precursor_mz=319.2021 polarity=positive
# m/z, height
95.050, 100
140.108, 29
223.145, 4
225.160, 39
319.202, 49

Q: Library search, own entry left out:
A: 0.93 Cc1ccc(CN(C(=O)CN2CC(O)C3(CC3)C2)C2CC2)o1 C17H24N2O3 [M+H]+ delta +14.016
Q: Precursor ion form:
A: [M+H]+
Q: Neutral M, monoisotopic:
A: 318.1943
Q: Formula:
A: C18H26N2O3
Q: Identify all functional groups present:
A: amide; tertiary amine; morpholine; furan
Q: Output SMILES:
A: Cc1ccc(CN(C(=O)CN2CCOC3CCCC32)C2CC2)o1
Q: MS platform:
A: Bruker timsTOF Pro 2
Q: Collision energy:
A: 20 eV
Q: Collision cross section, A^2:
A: 176.6
